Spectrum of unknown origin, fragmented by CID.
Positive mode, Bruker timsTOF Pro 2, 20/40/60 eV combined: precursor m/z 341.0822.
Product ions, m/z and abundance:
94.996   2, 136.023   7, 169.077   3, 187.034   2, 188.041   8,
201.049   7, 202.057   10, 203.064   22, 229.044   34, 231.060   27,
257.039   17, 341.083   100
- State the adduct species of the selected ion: [M+H]+
- Anyone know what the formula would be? C15H12N6O2S
- Enter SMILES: Cc1nc(-c2ccco2)nc2sc(C(=O)Nc3nnc[nH]3)c(C)c12
- Title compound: 2-(furan-2-yl)-4,5-dimethyl-N-(4H-1,2,4-triazol-3-yl)thieno[2,3-d]pyrimidine-6-carboxamide
